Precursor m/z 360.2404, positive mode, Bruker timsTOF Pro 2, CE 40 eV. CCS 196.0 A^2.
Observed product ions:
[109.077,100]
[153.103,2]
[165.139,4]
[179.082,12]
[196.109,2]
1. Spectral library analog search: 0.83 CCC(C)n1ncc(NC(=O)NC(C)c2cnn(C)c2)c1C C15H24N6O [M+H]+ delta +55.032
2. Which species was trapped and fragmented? [M+H]+
3. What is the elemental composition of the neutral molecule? C19H29N5O2
4. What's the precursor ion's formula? C19H30N5O2+
5. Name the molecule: (2R,3R)-N-[1-(1-tert-butyl-3-methyl-1H-pyrazol-4-yl)ethyl]-2-(1-methyl-1H-imidazol-2-yl)oxolane-3-carboxamide
6. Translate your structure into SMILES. Cc1nn(C(C)(C)C)cc1C(C)NC(=O)C1CCOC1c1nccn1C
